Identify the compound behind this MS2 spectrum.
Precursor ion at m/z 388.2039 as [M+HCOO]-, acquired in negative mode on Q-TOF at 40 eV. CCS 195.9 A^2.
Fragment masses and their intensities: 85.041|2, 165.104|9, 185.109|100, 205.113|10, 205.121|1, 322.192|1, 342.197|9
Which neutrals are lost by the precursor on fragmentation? CH2O2 (formic acid from the adduct) to 342.197
Neutral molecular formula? C17H27F2N3O2
Resolved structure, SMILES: CC(NC(=O)NC1CC(=O)N2CCCCC12)C1CCC(F)(F)CC1
